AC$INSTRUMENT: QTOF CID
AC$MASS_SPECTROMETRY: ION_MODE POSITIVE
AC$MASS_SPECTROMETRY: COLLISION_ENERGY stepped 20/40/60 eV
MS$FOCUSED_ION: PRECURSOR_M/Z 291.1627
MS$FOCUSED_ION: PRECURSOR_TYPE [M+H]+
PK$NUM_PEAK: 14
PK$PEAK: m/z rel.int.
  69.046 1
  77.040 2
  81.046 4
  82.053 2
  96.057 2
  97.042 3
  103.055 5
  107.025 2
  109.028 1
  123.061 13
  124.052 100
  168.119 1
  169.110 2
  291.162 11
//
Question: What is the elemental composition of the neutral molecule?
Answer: C15H19FN4O
Question: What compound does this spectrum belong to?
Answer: 1-ethyl-1-[1-(4-fluorophenyl)ethyl]-3-(1-methyl-1H-pyrazol-4-yl)urea
Question: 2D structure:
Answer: CCN(C(=O)Nc1cnn(C)c1)C(C)c1ccc(F)cc1
